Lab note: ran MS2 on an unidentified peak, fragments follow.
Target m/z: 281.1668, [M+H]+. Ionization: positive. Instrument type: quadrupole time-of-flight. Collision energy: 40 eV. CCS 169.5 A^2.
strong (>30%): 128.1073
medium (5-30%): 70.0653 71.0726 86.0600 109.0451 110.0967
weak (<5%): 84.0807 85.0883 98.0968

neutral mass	280.1587
formula	C15H21FN2O2
smiles	CC1CN(CC(=O)NCc2ccccc2F)CC(C)O1
